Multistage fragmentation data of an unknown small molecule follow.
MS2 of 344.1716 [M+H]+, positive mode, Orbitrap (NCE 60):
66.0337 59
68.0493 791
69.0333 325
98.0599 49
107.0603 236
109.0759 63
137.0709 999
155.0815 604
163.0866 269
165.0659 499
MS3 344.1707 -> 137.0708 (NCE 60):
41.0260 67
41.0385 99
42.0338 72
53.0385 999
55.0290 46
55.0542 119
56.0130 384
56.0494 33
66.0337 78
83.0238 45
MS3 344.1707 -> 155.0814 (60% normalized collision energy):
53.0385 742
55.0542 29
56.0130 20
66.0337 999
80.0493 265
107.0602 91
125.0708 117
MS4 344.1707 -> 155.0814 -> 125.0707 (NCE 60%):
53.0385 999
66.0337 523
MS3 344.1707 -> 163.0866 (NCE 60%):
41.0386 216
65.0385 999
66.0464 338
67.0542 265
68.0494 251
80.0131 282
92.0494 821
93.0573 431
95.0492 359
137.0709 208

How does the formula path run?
C17H22N5O3+ -(C10H13N3O2)-> C7H9N2O+
C17H22N5O3+ -(C8H11N3O2)-> C9H11N2O+
What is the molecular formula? C17H21N5O3
Inferred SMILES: Cc1ncn(CC(=O)NCCn2nc(C3CC3)ccc2=O)c(=O)c1C
